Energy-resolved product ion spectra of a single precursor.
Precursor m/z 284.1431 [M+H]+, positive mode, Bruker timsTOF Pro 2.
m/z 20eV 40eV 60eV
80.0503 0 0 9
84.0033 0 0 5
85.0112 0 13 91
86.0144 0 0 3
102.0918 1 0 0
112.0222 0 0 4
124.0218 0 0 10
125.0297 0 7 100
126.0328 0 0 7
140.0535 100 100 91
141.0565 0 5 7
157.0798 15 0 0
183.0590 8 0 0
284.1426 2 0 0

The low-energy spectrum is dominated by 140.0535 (C7H10NS+), the high-energy spectrum by 125.0297 (C6H7NS+).
{"fragments": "157.0798 C7H13N2S+; 140.0535 C7H10NS+; 125.0297 C6H7NS+; 124.0218 C6H6NS+", "formula": "C13H21N3O2S", "smiles": "CCc1nc(C(C)NC(=O)NC2CCOCC2)cs1", "name": "3-[1-(2-ethyl-1,3-thiazol-4-yl)ethyl]-1-(oxan-4-yl)urea"}
